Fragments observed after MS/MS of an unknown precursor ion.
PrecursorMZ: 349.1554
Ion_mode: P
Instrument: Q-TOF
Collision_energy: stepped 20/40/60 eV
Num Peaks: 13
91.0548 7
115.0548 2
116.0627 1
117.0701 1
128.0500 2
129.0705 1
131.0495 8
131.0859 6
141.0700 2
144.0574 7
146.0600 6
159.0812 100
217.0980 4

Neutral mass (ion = [M+H]+): 349.1554 - 1.0073 = 348.1481 Da.
A 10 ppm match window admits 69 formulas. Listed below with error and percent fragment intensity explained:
C12H22FN6O3P +1.8 ppm, 99%
C21H20N2O3 +2.1 ppm, 96%
C11H18F2N8O3 +3.2 ppm, 98%
Coverage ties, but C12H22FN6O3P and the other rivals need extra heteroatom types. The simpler C21H20N2O3 is right (+2.1 ppm; RDBE 13).
Going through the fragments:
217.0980 C12H13N2O2+, loss of C9H8O
159.0812 C11H11O+, loss of C10H10N2O2
146.0600 C9H8NO+, loss of C12H13NO2
144.0574 C10H8O+, loss of C11H13N2O2
131.0859 C10H11+, loss of C11H10N2O3
131.0495 C9H7O+, loss of C12H14N2O2
91.0548 C7H7+, loss of C14H14N2O3; benzyl/tropylium
Possible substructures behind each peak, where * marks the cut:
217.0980 *C(C)NC(=O)C1CC(=O)Nc2ccccc21
159.0812 *C(C)c1oc2ccccc2c1C
146.0600 *C1CC(=O)Nc2ccccc21
131.0495 *c1oc2ccccc2c1C
All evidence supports C21H20N2O3 with the connectivity Cc1c(C(C)NC(=O)C2CC(=O)Nc3ccccc32)oc2ccccc12.
